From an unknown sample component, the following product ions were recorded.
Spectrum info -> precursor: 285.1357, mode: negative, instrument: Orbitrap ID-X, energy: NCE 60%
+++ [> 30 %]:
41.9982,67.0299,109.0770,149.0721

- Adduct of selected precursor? [M-H]-
- What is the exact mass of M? 286.1430
- Loss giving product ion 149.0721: C7H8N2O
- Neutral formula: C15H18N4O2
- Proposed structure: Cc1ccc(C(N)=O)cc1NC(=O)c1cnn(C(C)C)c1
